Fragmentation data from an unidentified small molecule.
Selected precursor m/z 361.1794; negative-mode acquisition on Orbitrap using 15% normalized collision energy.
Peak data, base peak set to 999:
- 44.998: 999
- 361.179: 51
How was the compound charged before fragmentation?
[M+HCOO]-
Which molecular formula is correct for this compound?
C15H28N2O3S
Which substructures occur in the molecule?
amide; sulfonamide; piperidine
Can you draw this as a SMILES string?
CS(=O)(=O)N1CCC(CNC(=O)CCC2CCCC2)CC1
